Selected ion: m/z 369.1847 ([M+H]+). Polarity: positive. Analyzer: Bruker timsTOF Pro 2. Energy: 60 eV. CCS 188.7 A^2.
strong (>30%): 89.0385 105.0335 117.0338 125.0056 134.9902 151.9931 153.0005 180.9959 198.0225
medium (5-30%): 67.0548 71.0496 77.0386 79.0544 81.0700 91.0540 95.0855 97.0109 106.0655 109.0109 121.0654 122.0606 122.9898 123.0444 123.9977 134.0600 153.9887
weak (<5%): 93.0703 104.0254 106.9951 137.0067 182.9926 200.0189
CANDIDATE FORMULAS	C18H28N2O4S (+1.2 ppm), C12H29N6O3PS (+4.0 ppm), C20H26F2O4 (-6.8 ppm), C10H25ClN10O3 (-6.9 ppm); 64 CHNOPSFCl formulas within 10 ppm
FORMULA	C18H28N2O4S
NAME	N-[(2-tert-butyloxan-3-yl)methyl]-4-methyl-3-sulfamoylbenzamide
SMILES	Cc1ccc(C(=O)NCC2CCCOC2C(C)(C)C)cc1S(N)(=O)=O
